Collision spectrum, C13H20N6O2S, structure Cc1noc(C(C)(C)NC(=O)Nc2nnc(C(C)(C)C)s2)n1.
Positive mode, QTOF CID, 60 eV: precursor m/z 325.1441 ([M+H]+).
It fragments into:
69.009 (18, C2HN2O+), 75.002 (7), 84.082 (3), 84.986 (7, C2HN2S+), 85.970 (11), 100.981 (9), 102.013 (29, C2H4N3S+), 127.992 (100, C3H2N3OS+), 128.028 (3), 141.049 (5, C6H9N2S+), 143.052 (4), 154.007 (5), 158.075 (9, C6H12N3S+), 168.023 (3, C6H6N3OS+), 169.031 (8), 184.054 (30, C7H10N3OS+)
